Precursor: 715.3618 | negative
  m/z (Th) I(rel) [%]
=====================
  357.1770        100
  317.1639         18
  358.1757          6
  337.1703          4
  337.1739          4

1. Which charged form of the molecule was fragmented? [2M-H]-
2. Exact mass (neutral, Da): 358.1841
3. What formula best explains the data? C14H21F3N8
4. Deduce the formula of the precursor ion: C28H41F6N16-
5. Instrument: Bruker timsTOF Pro 2
6. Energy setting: 20 eV
7. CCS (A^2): 254.3
